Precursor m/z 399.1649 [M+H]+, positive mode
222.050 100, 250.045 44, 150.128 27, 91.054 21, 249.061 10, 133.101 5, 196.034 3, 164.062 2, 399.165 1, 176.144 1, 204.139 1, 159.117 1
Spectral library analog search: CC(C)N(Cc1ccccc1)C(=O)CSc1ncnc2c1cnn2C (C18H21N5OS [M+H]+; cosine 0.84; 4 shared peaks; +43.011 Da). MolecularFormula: C21H23FN4OS. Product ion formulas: 250.045 C11H9FN3OS+, 249.061 C11H10FN4S+, 222.050 C10H9FN3S+, 150.128 C10H16N+, 133.101 C10H13+, 91.054 C7H7+. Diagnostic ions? 91.054 = benzyl/tropylium. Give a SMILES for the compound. CC(CCc1ccccc1)NC(=O)C(C)Sc1n[nH]c(-c2ccccc2F)n1. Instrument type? Orbitrap ID-X. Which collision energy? 30% (normalized).
